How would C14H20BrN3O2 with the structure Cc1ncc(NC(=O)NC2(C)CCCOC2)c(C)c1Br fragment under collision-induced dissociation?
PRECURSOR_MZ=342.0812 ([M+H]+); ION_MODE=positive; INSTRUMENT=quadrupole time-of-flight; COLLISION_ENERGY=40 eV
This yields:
226.982	100	C8H8BrN2O+
201.003	27	C7H10BrN2+
122.084	14	C7H10N2+
148.063	11	C8H8N2O+
99.080	2	C6H11O+
